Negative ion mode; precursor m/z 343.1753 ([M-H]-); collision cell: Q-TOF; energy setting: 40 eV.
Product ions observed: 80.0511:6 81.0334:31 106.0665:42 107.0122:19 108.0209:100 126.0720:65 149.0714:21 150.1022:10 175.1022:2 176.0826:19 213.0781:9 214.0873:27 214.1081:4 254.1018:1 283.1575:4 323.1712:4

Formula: C16H23F3N4O
Groups: urea, pyrrolidine, pyrazole, trifluoromethyl
Name: N-[1-(1-cyclopropylethyl)-1H-pyrazol-4-yl]-2,2-dimethyl-3-(trifluoromethyl)pyrrolidine-1-carboxamide
Smiles: CC(C1CC1)n1cc(NC(=O)N2CCC(C(F)(F)F)C2(C)C)cn1
